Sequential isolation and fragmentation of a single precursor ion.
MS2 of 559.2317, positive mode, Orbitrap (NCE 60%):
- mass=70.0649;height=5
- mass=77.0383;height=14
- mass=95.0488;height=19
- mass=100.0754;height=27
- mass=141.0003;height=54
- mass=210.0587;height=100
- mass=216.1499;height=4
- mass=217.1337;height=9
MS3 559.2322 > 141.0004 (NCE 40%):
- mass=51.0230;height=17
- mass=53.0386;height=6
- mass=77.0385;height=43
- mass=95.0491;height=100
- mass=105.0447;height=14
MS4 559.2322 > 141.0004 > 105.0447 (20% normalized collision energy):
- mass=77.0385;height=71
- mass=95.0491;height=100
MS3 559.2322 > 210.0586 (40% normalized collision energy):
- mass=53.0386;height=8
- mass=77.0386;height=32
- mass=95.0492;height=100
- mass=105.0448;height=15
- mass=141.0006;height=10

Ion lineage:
C26H35N6O6S+ -(C20H30N6O4)-> C6H5O2S+
C26H35N6O6S+ -(C16H23N5O4)-> C10H12NO2S+
Which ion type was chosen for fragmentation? [M+H]+. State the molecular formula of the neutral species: C26H34N6O6S. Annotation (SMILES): NC(N)=NCCCCC(=O)Nc1ccc(CC(NC(=O)C2CCCN2S(=O)(=O)c2ccccc2)C(=O)O)cc1.
